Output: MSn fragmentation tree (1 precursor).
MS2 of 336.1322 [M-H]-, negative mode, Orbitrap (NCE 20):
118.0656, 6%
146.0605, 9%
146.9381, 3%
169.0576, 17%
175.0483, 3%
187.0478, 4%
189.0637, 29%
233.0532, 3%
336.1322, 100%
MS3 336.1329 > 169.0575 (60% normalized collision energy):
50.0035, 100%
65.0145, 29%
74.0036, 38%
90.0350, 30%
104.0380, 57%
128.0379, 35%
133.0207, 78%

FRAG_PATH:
C17H17F3N3O- -(C9H10FNO)-> C8H7F2N2-
FORMULA	C17H18F3N3O
SMILES	CC(NC(=O)Cn1nc(C(F)(F)F)cc1C1CC1)c1ccccc1
